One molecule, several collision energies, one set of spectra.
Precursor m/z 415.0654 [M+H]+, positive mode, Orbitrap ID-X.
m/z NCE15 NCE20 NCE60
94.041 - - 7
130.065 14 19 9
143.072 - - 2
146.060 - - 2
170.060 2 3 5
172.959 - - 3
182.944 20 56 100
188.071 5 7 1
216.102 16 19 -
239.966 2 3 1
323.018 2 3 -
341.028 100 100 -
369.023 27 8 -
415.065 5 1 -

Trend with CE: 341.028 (C17H14BrN2O+) dominant early, 182.944 (C7H4BrO+) dominant late.
Annotate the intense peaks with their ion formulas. 369.023 C18H14BrN2O2+, 341.028 C17H14BrN2O+, 216.102 C13H14NO2+, 182.944 C7H4BrO+, 130.065 C9H8N+
Candidate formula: C20H19BrN2O3
What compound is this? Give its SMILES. CCOC(=O)C(Cc1c[nH]c2ccccc12)NC(=O)c1ccccc1Br
